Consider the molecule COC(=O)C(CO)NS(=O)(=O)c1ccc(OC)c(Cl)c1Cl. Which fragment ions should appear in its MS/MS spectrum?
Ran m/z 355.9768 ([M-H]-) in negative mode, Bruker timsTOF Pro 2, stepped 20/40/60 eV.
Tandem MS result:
174.9725 : 31 "C7H5Cl2O-", 238.9344 : 100 "C7H5Cl2O3S-", 289.9898 : 5 "C10H9ClNO5S-"
Collision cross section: 169.6
